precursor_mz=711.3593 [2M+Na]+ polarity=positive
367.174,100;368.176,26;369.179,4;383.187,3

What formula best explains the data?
C18H24N4O3
Key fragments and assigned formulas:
367.174 C18H24N4NaO3+
Which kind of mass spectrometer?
Bruker timsTOF Pro 2
CE:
20/40/60 eV combined
CCS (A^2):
244.9
